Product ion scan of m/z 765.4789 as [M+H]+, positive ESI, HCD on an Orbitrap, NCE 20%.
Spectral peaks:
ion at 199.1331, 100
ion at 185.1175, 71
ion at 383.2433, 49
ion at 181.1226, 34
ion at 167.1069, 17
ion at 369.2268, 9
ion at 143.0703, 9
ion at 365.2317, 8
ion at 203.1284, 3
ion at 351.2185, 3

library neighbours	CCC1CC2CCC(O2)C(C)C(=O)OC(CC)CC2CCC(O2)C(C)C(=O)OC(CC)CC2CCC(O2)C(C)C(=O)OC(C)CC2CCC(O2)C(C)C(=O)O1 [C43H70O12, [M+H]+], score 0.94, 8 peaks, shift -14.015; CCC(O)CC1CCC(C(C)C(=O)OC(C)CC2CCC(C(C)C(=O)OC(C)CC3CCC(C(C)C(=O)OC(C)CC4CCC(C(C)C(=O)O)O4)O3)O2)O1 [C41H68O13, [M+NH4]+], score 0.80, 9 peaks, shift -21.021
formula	C42H68O12
np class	Polyketides; Polyethers
groups	lactone
smiles	CCC1CC2CCC(O2)C(C)C(=O)OC(C)CC2CCC(O2)C(C)C(=O)OC(CC)CC2CCC(O2)C(C)C(=O)OC(C)CC2CCC(O2)C(C)C(=O)O1
name	Dinactin
